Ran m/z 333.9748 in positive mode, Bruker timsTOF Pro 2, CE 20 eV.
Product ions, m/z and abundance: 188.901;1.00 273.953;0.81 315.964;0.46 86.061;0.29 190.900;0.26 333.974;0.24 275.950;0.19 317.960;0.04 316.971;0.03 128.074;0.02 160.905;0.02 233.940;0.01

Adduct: [M+H]+
Neutral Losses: H2O (water) to 315.964; C2H4O2 (acetic acid) to 273.953
Formula: C11H12BrNO4S
Groups: carboxylic acid, amide, morpholine, thiophene, aryl bromide
Smiles: O=C(O)CC1COCCN1C(=O)c1csc(Br)c1
